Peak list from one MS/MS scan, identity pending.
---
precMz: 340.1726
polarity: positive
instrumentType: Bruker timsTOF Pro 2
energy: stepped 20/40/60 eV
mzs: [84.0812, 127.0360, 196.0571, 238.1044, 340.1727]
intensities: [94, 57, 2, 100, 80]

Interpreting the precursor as [M+H]+ gives M = 340.1726 - 1.0073, i.e. 339.1653 Da.
Elemental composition C18H23F2NO3 (+2.1 ppm, RDBE 7), picked from 34 formulas within 10 ppm.
Explaining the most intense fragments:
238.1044 C13H14F2NO+, loss of C5H10O2
127.0360 C7H5F2+, loss of C11H19NO3
84.0812 C5H10N+, loss of C13H14F2O3; tetrahydropyridinium (piperidine type)
Explained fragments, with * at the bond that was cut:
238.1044 *C1CCN(C(=O)Cc2ccc(F)c(F)c2)CC1
127.0360 *Cc1ccc(F)c(F)c1
84.0812 *C1CCN(*)CC1
Top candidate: 2-(3,4-difluorophenyl)-1-{4-[(oxolan-3-yl)methoxy]piperidin-1-yl}ethan-1-one, C18H23F2NO3, SMILES O=C(Cc1ccc(F)c(F)c1)N1CCC(OCC2CCOC2)CC1
